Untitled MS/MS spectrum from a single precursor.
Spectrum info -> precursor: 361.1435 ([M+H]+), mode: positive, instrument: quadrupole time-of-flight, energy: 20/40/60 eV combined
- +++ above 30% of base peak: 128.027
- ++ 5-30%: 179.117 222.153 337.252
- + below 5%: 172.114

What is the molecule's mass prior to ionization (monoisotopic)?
360.1353
Parent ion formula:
C18H22ClN4O2+
Formula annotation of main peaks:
179.117 C10H15N2O+; 128.027 C6H7ClN+
Formula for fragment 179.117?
C10H15N2O+
Product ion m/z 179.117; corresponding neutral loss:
C8H7ClN2O
Which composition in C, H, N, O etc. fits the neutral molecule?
C18H21ClN4O2
How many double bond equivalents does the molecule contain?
10
Which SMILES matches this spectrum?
CN(Cc1cc(Cl)cn1C)C(=O)C1CCCN1C(=O)c1ccccn1
